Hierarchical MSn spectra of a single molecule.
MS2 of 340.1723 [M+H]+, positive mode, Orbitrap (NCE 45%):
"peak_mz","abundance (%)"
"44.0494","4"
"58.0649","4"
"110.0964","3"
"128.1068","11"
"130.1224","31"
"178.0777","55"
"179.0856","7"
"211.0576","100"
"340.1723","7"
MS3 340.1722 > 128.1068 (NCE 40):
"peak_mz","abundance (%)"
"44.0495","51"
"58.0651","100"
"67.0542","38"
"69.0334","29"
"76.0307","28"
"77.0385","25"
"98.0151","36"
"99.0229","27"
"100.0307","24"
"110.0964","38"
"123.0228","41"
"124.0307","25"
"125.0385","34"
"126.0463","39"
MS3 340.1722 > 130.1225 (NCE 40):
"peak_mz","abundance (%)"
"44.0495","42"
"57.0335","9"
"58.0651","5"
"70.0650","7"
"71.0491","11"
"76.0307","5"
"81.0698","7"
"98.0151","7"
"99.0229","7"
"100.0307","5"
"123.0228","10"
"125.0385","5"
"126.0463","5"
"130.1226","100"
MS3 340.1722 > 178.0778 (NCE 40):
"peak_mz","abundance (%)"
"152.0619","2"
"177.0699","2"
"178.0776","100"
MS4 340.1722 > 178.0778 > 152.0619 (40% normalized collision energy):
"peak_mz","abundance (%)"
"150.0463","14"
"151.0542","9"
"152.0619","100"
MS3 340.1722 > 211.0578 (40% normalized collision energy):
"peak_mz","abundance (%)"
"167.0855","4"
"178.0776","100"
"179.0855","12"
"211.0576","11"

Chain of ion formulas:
C21H26NOS+ -(C14H12S)-> C7H14NO+
C21H26NOS+ -(C14H10S)-> C7H16NO+
C21H26NOS+ -(C7H16NOS)-> C14H10+ -(C2H2)-> C12H8+
C21H26NOS+ -(C7H15NO)-> C14H11S+
Question: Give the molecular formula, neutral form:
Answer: C21H25NOS
Question: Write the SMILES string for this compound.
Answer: CN1CCCC(OC2c3ccccc3CSc3ccccc32)CC1
